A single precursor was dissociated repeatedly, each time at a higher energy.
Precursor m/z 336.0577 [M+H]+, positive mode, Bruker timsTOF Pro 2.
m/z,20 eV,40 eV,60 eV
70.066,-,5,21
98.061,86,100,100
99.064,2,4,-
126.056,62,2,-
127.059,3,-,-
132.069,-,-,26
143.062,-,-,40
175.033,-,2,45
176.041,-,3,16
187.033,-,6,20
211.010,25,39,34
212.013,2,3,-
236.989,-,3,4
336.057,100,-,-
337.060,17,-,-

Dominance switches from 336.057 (C15H15ClN3O2S+) to 98.061 (C5H8NO+) across the collision energy range.
Annotated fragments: 211.010 C9H8ClN2S+, 187.033 C10H7N2S+, 176.041 C9H8N2S+, 175.033 C9H7N2S+, 126.056 C6H8NO2+, 98.061 C5H8NO+, 70.066 C4H8N+. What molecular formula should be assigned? C15H14ClN3O2S. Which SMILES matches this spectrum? O=C(CN1CCCC1=O)Nc1cccnc1-c1ccc(Cl)s1.
